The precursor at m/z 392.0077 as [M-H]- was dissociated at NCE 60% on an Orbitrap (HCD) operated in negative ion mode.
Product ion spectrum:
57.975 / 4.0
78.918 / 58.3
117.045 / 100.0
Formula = C16H16BrN3O2S
Diagnostic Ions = 78.918 = bromide
Groups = amide; methoxy; aniline nitrogen; benzene ring; aryl bromide
Name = 1-[[2-(3-bromo-4-methoxyphenyl)acetyl]amino]-3-phenylthiourea
Smiles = COc1ccc(CC(=O)NNC(=S)Nc2ccccc2)cc1Br
